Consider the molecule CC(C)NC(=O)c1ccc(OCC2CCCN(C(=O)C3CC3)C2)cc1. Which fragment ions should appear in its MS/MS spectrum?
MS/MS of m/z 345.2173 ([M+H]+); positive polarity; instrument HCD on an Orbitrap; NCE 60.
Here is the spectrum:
>30%: [98.096	166.123]
5-30%: [44.049	69.033]
<5%: [81.069	112.075	124.075	180.102]
